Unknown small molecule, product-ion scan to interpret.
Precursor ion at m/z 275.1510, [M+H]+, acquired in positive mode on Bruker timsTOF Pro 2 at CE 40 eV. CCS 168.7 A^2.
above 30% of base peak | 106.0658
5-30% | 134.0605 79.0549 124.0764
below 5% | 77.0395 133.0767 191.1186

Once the [M+H]+ adduct is accounted for, M = 275.1510 - 1.0073 = 274.1437 Da.
Elemental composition C14H18N4O2 (+2.7 ppm, RDBE 8), picked from 13 formulas within 10 ppm.
Reading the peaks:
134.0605 C8H8NO+, loss of C6H11N3O
133.0767 C8H9N2+, loss of C6H10N2O2
106.0658 C7H8N+, loss of C7H11N3O2
77.0395 C6H5+, loss of C8H14N4O2
Rough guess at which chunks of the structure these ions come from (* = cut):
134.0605 *C(=O)c1cc(CC)ccn1
106.0658 *c1cc(CC)ccn1
The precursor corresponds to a C14H18N4O2 species with structure CCc1ccnc(C(=O)NC(C)(C)c2nc(C)no2)c1.
